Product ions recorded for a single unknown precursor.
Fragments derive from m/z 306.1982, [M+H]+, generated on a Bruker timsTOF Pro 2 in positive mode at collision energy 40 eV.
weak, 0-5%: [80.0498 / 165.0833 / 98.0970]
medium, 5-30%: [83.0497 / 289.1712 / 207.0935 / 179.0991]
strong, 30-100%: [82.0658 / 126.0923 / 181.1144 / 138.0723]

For [M+H]+ the neutral molecule weighs 306.1982 - 1.0073 = 305.1909.
Neutral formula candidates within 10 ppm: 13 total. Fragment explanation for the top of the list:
C17H24FN3O +1.9 ppm, 94%
C10H21F2N9 +7.0 ppm, 65%
C12H27N5O2S +7.8 ppm, 87%
best_formula=C17H24FN3O ppm_error=+1.9 rdbe=7
Can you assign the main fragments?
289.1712 C17H22FN2O+, loss of ammonia (H3N)
207.0935 C11H12FN2O+, loss of C6H13N
181.1144 C10H14FN2+, loss of C7H11NO
138.0723 C8H9FN+, loss of C9H16N2O
126.0923 C7H12NO+, loss of C10H13FN2
83.0497 C5H7O+, loss of C12H18FN3
82.0658 C5H8N+, loss of C12H17FN2O
We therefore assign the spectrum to O=C(CC1CCNCC1)N1CCN(c2ccccc2F)CC1, a compound of formula C17H24FN3O.
